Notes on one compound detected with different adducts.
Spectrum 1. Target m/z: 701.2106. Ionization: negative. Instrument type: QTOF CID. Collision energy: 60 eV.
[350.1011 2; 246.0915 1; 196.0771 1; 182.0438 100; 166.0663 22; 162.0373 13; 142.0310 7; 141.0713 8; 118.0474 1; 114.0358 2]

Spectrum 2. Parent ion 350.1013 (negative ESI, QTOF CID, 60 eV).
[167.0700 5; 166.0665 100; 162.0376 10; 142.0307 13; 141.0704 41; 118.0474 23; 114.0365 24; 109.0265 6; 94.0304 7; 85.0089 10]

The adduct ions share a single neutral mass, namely 351.1089 from 701.2106 as [2M-H]-, 351.1086 from 350.1013 as [M-H]-.
FORMULA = C18H16F3NO3
FRAGMENTS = from the [M-H]- precursor, 166.0665 C12H8N-; 162.0376 C6H6F2NO2-; 142.0307 C6H5FNO2-; 141.0704 C11H9-; 118.0474 C5H6F2N-
SMILES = O=C(O)C1CN(C(=O)Cc2cccc3ccccc23)CC1C(F)(F)F
